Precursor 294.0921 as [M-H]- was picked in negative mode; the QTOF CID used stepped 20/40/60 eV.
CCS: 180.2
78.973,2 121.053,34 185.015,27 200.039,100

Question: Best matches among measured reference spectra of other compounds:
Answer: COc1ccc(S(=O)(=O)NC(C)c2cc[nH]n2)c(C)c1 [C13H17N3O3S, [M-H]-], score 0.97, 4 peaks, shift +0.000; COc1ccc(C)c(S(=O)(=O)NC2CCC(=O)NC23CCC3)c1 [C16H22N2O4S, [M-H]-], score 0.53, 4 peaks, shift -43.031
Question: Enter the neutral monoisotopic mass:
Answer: 295.0991
Question: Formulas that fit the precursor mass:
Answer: C13H17N3O3S (+1.1 ppm), C18H14FNO2 (-5.0 ppm), C7H17ClF3N5O2 (-9.9 ppm); 36 CHNOPSFCl formulas within 10 ppm
Question: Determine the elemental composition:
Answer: C13H17N3O3S
Question: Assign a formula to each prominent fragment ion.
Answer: 200.039 C8H10NO3S-; 185.015 C7H7NO3S-
Question: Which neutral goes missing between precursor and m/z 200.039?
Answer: C5H6N2
Question: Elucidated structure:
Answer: O=S(=O)(NC(C)c1ncc[nH]1)c1ccc(OC)cc1C
